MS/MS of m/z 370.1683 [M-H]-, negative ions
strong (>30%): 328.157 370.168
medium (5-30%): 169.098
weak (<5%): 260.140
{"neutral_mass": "371.1758", "candidate_formulas": "C19H22FN5O2 (-0.5 ppm), C14H22F5N5O (+3.0 ppm), C16H23F2N5O3 (-3.6 ppm); 29 CHNOPSFCl formulas within 5 ppm", "formula": "C19H22FN5O2", "precursor_ion": "C19H21FN5O2-", "smiles": "CC(=O)NCC(=O)NC1CCN(c2ccc(-c3cccc(F)c3)nn2)CC1", "instrument": "Orbitrap ID-X", "collision_energy": "NCE 20%"}
